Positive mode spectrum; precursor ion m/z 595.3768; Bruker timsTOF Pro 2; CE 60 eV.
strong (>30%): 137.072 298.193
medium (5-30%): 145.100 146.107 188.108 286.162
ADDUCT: [2M+H]+
FORMULA: C18H23N3O
SMILES: CCC1c2ccccc2CCN1C(=O)c1c(C)nn(C)c1C
